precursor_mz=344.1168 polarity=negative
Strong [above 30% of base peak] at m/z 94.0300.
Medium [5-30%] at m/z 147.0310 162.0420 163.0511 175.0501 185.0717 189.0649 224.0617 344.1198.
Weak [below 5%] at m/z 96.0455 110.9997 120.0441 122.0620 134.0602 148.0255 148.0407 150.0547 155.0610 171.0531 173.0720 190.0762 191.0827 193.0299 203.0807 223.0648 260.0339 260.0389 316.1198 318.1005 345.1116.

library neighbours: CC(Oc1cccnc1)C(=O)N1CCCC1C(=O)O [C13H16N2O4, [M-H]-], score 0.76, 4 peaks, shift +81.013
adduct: [M-H]-
candidate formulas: C18H20ClN3O2 (-1.0 ppm), C16H24FNO2S2 (+2.4 ppm), C16H19ClF3N3 (+6.1 ppm), C14H26Cl2FNO3 (-9.6 ppm); 62 CHNOPSFCl formulas within 10 ppm
formula: C18H20ClN3O2
precursor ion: C18H19ClN3O2-
rdbe: 10
smiles: O=C(c1cccc(=O)[nH]1)N1CCCN(Cc2ccc(Cl)cc2)CC1
name: 6-{4-[(4-chlorophenyl)methyl]-1,4-diazepane-1-carbonyl}-1,2-dihydropyridin-2-one
instrument: Bruker timsTOF Pro 2
collision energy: 40 eV
ccs: 179.7
